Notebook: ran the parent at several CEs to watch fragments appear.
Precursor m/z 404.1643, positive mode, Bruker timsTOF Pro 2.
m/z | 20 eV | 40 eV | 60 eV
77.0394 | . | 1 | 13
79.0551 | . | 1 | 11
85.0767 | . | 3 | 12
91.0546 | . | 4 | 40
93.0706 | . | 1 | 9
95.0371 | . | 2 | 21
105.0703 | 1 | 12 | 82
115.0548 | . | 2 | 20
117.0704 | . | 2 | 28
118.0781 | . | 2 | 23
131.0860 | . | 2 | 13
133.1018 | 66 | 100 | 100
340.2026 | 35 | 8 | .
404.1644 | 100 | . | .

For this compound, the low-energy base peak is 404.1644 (C20H26N3O4S+) and the high-energy base peak is 133.1018 (C10H13+).
- Adduct: [M+H]+
- What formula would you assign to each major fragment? 133.1018 C10H13+; 131.0860 C10H11+; 118.0781 C9H10+; 117.0704 C9H9+; 115.0548 C9H7+; 95.0371 C5H5NO+; 85.0767 C4H9N2+; 77.0394 C6H5+
- Neutral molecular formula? C20H25N3O4S
- Top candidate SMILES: [nH]1ccc(C(=O)N2CCN(S(=O)(=O)c3c(C)c(C)cc(C)c3C)CC2)cc1=O
